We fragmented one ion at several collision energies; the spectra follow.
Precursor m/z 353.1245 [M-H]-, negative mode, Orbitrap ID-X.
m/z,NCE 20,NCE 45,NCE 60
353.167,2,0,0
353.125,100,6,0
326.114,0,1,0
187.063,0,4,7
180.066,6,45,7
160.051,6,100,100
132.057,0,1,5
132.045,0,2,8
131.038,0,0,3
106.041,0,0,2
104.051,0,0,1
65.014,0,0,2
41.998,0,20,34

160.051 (C8H6N3O-) becomes the base peak at high energy, while 353.125 (C18H17N4O4-) holds that role at low energy.
Which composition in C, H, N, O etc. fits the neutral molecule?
C18H18N4O4
SMILES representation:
COc1cc(OC)cc(C(=O)N2CCc3nc4cc[nH]n4c(=O)c3C2)c1
Best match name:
7-(3,5-dimethoxybenzoyl)-5,6,7,8-tetrahydropyrazolo[1,5-a]pyrido[4,3-d]pyrimidin-9(1H)-one
